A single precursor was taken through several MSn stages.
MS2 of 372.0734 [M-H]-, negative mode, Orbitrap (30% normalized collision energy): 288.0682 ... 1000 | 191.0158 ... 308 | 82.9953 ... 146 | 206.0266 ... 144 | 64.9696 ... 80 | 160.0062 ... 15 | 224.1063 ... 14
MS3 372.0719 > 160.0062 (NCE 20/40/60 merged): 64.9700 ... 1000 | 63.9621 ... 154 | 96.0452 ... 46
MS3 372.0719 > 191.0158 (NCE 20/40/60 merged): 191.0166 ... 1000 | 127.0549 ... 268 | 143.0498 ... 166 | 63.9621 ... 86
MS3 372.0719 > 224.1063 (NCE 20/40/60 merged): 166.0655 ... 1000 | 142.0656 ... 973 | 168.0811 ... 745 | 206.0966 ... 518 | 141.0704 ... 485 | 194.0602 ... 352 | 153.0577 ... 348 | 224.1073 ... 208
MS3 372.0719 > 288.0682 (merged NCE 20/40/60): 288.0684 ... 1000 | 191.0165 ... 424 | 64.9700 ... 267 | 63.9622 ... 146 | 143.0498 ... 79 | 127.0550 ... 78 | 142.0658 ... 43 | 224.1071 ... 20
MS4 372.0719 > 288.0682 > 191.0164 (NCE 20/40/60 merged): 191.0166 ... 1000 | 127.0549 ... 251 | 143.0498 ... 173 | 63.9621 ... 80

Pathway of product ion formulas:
C19H18NO3S2- -(C14H12S)-> C5H6NO3S-
C19H18NO3S2- -(C9H11NOS)-> C10H7O2S-
- What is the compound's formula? C19H19NO3S2
- What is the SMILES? O=S(=O)(NCC(O)(c1cccs1)C1CC1)c1cccc2ccccc12
- What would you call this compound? N-(2-cyclopropyl-2-hydroxy-2-(thiophen-2-yl)ethyl)naphthalene-1-sulfonamide
